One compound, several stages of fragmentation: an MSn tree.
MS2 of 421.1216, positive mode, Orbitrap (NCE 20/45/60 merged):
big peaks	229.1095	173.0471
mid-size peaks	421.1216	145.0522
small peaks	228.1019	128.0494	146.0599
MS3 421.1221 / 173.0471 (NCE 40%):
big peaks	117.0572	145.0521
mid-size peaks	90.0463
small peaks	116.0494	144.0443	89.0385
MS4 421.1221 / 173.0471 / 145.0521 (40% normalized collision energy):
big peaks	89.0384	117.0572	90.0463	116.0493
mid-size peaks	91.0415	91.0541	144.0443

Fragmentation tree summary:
C23H21N2O4S+, minus C13H14NO2S gives C10H7NO2+, minus CO gives C9H7NO+
{"adduct": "[M+H]+", "formula": "C23H20N2O4S", "smiles": "c12cc(NS(=O)(=O)c3cccc4cccnc34)ccc1oc1c2C(=O)CC(C)(C)C1"}
